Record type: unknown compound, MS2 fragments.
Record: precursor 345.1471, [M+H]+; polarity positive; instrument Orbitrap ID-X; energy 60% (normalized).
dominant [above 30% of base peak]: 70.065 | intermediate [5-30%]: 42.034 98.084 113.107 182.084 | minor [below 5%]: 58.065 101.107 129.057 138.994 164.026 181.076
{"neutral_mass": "344.1404", "precursor_ion": "C18H22ClN4O+", "formula": "C18H21ClN4O", "smiles": "CN1CCN(CC(C#N)Cc2cc(-c3ccccc3Cl)on2)CC1"}
